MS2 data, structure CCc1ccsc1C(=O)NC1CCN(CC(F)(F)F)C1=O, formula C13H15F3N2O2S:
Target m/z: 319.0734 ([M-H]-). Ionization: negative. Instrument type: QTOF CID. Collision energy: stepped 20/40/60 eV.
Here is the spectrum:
strong (>30%): 319.074 [C13H14F3N2O2S-] 207.039 [C7H6F3N2O2-] 111.028 [C6H7S-] 187.032 [C7H5F2N2O2-]
medium (5-30%): 110.022 [C3H3F3N-] 82.996 [C4H3S-]
